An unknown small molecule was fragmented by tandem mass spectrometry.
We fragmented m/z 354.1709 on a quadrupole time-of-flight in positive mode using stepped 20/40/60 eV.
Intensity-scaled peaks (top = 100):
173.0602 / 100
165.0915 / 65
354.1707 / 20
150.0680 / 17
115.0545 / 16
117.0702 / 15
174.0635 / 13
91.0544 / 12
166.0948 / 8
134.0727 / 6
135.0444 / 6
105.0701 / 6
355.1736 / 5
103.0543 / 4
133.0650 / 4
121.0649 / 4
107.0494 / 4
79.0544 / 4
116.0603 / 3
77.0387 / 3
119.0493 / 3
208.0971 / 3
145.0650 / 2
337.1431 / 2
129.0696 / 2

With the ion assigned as [M+H]+, the free molecule has mass 354.1709 - 1.0073 = 353.1636.
For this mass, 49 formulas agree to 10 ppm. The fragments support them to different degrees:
C21H23NO4 +2.6 ppm, 91%
C16H24ClN5O2 +5.0 ppm, 91%
C15H24N5O3P +5.5 ppm, 91%
C14H20FN7O3 +7.0 ppm, 91%
Equal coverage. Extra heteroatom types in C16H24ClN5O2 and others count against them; C21H23NO4 stands (+2.6 ppm, RDBE 11).
How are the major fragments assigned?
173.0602 C11H9O2+, loss of C10H15NO2
165.0915 C10H13O2+, loss of C11H11NO2
150.0680 C9H10O2+, loss of C12H14NO2
135.0444 C8H7O2+, loss of C13H17NO2
134.0727 C9H10O+, loss of C12H14NO3
117.0702 C9H9+, loss of C12H15NO4
115.0545 C9H7+, loss of C12H17NO4
105.0701 C8H9+, loss of C13H15NO4
91.0544 C7H7+, loss of C14H17NO4; benzyl/tropylium
Parts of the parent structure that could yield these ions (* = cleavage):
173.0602 *C(=O)c1oc2ccc(C)cc2c1C
165.0915 *CCc1ccc(OC)c(OC)c1
150.0680 *Cc1ccc(OC)c(OC)c1
135.0444 *c1ccc(OC)c(OC)c1
Note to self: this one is COc1ccc(CCNC(=O)c2oc3ccc(C)cc3c2C)cc1OC, C21H23NO4.
